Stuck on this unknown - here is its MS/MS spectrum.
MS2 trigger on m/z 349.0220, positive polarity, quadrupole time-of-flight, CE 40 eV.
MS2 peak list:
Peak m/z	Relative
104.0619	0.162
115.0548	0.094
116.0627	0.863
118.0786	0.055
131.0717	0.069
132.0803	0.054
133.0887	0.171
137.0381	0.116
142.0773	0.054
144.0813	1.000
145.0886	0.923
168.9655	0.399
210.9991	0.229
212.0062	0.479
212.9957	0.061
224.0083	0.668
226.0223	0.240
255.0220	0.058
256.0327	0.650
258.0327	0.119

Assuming [M+H]+, what neutral mass results? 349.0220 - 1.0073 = 348.0147 Da.
The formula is C12H17BrN2O3S (+1.1 ppm, RDBE 5).
Major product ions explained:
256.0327 C11H15BrNO+, loss of CH3NO2S
226.0223 C10H13BrN+, loss of C2H5NO3S
212.0062 C9H11BrN+, loss of C3H7NO3S
168.9655 C7H6Br+, loss of C5H12N2O3S
145.0886 C10H11N+, loss of C2H7BrNO3S
144.0813 C10H10N+, loss of C2H8BrNO3S
116.0627 C9H8+, loss of C3H10BrN2O3S
The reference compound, CNS(=O)(=O)N1CCOC(c2ccc(Br)cc2)C1C, has the formula C12H17BrN2O3S.
